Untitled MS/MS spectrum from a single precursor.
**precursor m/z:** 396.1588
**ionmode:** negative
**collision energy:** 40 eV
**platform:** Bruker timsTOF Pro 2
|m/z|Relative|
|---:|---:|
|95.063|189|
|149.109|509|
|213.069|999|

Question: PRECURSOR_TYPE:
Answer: [M-H]-
Question: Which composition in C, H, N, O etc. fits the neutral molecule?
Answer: C18H27N3O5S
Question: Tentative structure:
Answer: CCc1nc(S(=O)(=O)N2CCC(C3CCCO3)C2C(=O)O)cn1CC1CC1
